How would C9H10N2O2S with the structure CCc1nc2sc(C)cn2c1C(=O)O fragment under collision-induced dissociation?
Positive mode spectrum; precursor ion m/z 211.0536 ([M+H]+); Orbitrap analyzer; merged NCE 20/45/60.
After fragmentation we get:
70.9950 0.02 | 72.0027 0.03 | 73.0106 0.03 | 95.0604 0.02 | 98.0059 0.03 | 99.0137 0.03 | 112.0091 0.02 | 137.0170 0.03 (C6H5N2S+) | 139.0326 0.06 (C6H7N2S+) | 143.0276 0.03 | 151.0327 0.14 (C7H7N2S+) | 152.0404 0.26 (C7H8N2S+) | 165.0485 0.02 (C8H9N2S+) | 167.0641 0.06 (C8H11N2S+) | 211.0541 1.00 (C9H11N2O2S+)
